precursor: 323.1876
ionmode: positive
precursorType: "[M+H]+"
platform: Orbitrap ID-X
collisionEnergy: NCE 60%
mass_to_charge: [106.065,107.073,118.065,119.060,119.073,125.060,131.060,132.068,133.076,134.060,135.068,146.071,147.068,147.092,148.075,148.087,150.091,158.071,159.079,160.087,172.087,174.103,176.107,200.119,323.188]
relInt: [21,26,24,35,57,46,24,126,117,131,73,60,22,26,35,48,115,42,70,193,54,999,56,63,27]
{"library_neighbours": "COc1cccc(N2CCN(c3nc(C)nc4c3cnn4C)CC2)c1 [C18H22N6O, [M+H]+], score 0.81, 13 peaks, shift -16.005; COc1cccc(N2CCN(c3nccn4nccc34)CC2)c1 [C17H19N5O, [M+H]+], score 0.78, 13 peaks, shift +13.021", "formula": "C19H22N4O", "smiles": "C1CN(c2nc3ccccc3n2C)CCN1c1cccc(OC)c1", "name": "2-[4-(3-methoxyphenyl)piperazin-1-yl]-1-methyl-1H-1,3-benzodiazole"}
